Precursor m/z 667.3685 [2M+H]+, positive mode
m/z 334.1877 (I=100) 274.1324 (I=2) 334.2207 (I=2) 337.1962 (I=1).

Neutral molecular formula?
C16H23N5O3
Assign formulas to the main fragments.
334.1877 C16H24N5O3+
Which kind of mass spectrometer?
Bruker timsTOF Pro 2
Which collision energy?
20 eV
CCS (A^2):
259.1
